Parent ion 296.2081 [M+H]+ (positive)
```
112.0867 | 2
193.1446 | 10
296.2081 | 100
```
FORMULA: C14H25N5O2
FRAGMENTS: 193.1446 C10H17N4+
SMILES: CCn1ccnc1N1CCN(CC(=O)NCCOC)CC1
INSTRUMENT: Orbitrap ID-X
COLLISION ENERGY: 20% (normalized)
